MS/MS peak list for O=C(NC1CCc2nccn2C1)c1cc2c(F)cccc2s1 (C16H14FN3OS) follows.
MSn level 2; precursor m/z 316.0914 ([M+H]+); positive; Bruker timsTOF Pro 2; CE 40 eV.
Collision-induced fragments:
strong (>30%): 178.997 121.077
medium (5-30%): 316.091 139.087 151.002 119.061
weak (<5%): 106.053 95.061 82.053 81.045
